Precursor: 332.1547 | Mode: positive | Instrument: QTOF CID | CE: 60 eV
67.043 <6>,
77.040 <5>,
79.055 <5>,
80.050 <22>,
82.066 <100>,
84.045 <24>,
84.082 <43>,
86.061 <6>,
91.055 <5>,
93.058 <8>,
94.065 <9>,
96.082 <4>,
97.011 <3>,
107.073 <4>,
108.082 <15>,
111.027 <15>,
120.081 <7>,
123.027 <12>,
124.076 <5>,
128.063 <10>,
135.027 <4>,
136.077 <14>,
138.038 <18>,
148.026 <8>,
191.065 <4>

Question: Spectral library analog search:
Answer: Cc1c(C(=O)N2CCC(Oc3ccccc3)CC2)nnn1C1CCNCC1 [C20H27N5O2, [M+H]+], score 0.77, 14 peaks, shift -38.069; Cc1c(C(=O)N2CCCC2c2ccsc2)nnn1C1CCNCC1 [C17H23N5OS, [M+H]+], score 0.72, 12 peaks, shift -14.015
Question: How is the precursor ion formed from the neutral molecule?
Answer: [M+H]+
Question: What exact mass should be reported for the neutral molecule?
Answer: 331.1467
Question: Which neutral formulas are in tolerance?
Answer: C8H23ClFN9S (+1.4 ppm), C11H16F3N9 (-2.0 ppm), C16H21N5OS (+2.2 ppm), C12H21N5O6 (-5.3 ppm); 42 CHNOPSFCl formulas within 10 ppm
Question: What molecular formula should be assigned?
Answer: C16H21N5OS
Question: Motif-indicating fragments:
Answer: 84.082 = tetrahydropyridinium (piperidine type)
Question: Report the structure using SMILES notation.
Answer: c1csc2c1CN(C(=O)c1nnn(C3CCNCC3)c1C)CC2
